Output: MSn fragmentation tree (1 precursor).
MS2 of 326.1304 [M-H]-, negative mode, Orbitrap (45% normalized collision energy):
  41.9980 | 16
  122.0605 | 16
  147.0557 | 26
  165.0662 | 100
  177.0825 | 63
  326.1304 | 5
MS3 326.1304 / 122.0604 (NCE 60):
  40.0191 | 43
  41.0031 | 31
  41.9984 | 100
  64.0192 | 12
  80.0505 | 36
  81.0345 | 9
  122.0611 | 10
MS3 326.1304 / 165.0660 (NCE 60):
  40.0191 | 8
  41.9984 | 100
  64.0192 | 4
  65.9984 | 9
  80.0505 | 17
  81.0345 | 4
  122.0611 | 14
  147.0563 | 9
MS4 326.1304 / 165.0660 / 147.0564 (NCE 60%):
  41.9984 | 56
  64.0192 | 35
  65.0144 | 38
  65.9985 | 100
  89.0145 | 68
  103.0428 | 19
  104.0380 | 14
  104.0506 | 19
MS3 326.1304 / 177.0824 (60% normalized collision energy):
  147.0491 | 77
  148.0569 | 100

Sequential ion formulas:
C18H17FN3O2-, minus C11H9FN2O gives C7H8NO-
C18H17FN3O2-, minus C10H8FN gives C8H9N2O2-, minus H2O gives C8H7N2O-
C18H17FN3O2-, minus C8H7NO2 gives C10H10FN2-
Question: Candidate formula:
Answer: C18H18FN3O2
Question: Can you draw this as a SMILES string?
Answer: Cc1cc(C)c(C(=O)NCCc2c[nH]c3ccc(F)cc23)c(=O)[nH]1
